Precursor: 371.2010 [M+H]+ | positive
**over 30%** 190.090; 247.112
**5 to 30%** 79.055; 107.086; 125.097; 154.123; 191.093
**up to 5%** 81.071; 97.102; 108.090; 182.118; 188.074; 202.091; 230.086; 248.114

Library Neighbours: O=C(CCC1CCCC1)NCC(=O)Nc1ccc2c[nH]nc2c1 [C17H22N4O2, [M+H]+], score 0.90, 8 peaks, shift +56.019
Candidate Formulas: C18H30N2O4S (+3.0 ppm), C14H30N2O9 (-3.8 ppm), C11H27FN8O3S (+7.1 ppm), C15H26N6O5 (-7.4 ppm); 60 CHNOPSFCl formulas within 10 ppm
Formula: C18H30N2O4S
Fragments: 190.090 C8H16NO2S+, 188.074 C8H14NO2S+, 154.123 C9H16NO+, 125.097 C8H13O+, 107.086 C8H11+, 79.055 C6H7+
Groups: amide, sulfone, piperidine
Smiles: O=C(CCC1CCCC1)NCC(=O)N1CCCC2(CCS(=O)(=O)C2)C1
Instrument: Bruker timsTOF Pro 2
Collision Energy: 40 eV
Ccs: 184.7
